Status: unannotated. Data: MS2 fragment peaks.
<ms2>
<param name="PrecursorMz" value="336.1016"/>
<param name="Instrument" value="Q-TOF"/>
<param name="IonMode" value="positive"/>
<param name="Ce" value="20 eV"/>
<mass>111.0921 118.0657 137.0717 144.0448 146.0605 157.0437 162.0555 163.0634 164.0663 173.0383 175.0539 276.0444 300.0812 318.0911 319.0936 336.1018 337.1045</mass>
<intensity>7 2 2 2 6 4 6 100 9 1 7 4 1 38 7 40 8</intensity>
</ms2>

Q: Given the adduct [M+H]+, what is the neutral mass? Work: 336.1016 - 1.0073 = 335.0943 Da.
Mass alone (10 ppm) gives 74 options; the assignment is C15H17N3O4S, error +1.0 ppm, RDBE 9.
Fragment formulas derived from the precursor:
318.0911 C15H16N3O3S+, loss of water (H2O)
276.0444 C12H10N3O3S+, loss of C3H8O
163.0634 C9H9NO2+, loss of C6H9N2O2S
162.0555 C9H8NO2+, loss of C6H10N2O2S
157.0437 C6H9N2OS+, loss of C9H9NO3
146.0605 C9H8NO+, loss of C6H10N2O3S
111.0921 C6H11N2+, loss of C9H7NO4S
Substructure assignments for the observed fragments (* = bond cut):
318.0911 *C(=O)c1cccc2c1CCN2S(=O)(=O)c1cn(C(C)C)cn1
276.0444 *C(=O)c1cccc2c1CCN2S(=O)(=O)c1cn(*)cn1
163.0634 *N1CCc2c(C(=O)O)cccc21
162.0555 *N1CCc2c(C(=O)O)cccc21
It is 1-{[1-(propan-2-yl)-1H-imidazol-4-yl]sulfonyl}-2,3-dihydro-1H-indole-4-carboxylic acid, C15H17N3O4S; SMILES string CC(C)n1cnc(S(=O)(=O)N2CCc3c(C(=O)O)cccc32)c1.
